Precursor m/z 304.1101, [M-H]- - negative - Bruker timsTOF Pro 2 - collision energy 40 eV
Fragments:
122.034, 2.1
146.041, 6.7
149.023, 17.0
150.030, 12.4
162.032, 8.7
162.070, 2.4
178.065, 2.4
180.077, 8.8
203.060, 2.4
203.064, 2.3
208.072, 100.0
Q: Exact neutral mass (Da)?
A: 305.1176
Q: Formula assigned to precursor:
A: C15H15FN3O3-
Q: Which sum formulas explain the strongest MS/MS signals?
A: 208.072 C9H10N3O3-, 180.077 C8H10N3O2-, 150.030 C6H4N3O2-, 146.041 C9H5FN-
Q: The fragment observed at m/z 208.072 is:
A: C9H10N3O3-
Q: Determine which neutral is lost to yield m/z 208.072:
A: C6H5F
Q: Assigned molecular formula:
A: C15H16FN3O3
Q: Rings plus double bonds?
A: 9
Q: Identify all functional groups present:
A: lactam; alcohol; urea; benzene ring; aryl fluoride
Q: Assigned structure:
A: O=C1NC2=C(C(=O)N(CCCO)C2)C(c2ccc(F)cc2)N1
